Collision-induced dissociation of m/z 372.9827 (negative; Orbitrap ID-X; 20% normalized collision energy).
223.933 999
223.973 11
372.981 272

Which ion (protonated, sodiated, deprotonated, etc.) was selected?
[M-H]-
Neutral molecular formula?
C16H11BrN2O4
The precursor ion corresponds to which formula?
C16H10BrN2O4-
Can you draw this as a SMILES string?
COc1cccc(C(=O)NN2C(=O)c3ccc(Br)cc3C2=O)c1
